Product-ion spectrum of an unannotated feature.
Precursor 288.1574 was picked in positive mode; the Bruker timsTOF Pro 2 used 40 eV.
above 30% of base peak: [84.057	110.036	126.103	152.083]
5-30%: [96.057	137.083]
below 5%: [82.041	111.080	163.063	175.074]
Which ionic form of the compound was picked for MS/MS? [M+H]+
Elemental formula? C13H17N7O
Propose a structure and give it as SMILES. CC(C)c1cc(NC(=O)Nc2ccn(CCC#N)n2)[nH]n1
